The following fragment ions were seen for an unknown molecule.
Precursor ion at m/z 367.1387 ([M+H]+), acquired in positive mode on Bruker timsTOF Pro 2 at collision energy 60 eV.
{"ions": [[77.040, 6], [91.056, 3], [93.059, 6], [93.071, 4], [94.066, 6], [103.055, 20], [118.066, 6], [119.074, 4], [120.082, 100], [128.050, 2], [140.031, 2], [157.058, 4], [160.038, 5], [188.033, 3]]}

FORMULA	C17H17F3N4O2
SMILES	Cc1nc(C(F)(F)F)ccc1C(=O)NC(C)c1ccc(NC(N)=O)cc1
